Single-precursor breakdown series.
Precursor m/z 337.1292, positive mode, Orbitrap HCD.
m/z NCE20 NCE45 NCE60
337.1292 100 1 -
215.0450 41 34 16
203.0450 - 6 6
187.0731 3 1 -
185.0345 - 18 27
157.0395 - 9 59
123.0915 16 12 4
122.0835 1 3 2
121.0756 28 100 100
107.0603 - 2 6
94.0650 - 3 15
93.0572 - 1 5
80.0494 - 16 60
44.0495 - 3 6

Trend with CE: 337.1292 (C18H17N4O3+) dominant early, 121.0756 (C7H9N2+) dominant late.
Ion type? [M+H]+. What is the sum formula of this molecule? C18H16N4O3. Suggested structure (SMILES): CN(Cc1ccncc1)C(=O)c1cn[nH]c1-c1ccc2c(c1)OCO2.
